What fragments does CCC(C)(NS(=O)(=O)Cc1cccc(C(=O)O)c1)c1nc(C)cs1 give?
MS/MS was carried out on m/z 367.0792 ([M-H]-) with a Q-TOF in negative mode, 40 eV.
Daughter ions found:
63.963 6
70.996 2
78.974 12
90.048 5
98.008 100
134.028 10
134.037 31
139.033 3
149.024 2
170.028 23
224.074 3
268.067 21
269.066 2
